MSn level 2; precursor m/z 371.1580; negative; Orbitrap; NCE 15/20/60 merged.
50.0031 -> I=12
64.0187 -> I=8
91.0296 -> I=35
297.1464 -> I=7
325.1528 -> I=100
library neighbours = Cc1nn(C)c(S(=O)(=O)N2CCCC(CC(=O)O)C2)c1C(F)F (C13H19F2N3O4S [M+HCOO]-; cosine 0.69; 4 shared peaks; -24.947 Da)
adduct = [M+HCOO]-
formula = C15H18N8O
precursor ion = C16H19N8O3-
fragments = 325.1528 C15H17N8O-; 91.0296 C5H3N2-; 64.0187 C4H2N-; 50.0031 C3N-
neutral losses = CH2O2 (formic acid from the adduct) to 325.1528
smiles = CN1CC(NC(=O)c2ccn3nnnc3c2)C(c2cncn2C)C1
